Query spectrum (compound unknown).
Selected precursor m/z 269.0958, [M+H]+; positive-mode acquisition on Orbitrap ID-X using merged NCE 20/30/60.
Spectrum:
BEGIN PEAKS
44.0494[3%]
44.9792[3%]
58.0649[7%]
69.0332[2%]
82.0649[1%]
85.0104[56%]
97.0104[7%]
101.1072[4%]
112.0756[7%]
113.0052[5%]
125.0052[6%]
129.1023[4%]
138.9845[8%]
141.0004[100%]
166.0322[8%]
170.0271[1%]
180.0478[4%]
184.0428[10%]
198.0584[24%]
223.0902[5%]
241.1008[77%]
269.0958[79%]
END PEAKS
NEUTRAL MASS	268.0882
PRECURSOR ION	C12H17N2O3S+
FRAGMENTS	241.1008 C11H17N2O2S+, 141.0004 C6H5O2S+, 85.0104 C4H5S+
NEUTRAL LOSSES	CO (carbon monoxide) to 241.1008
FORMULA	C12H16N2O3S
RDBE	6
GROUPS	carboxylic acid, lactam, tertiary amine, piperazine, thiophene
SMILES	CC1(C)C(=O)NCCN1Cc1ccsc1C(=O)O
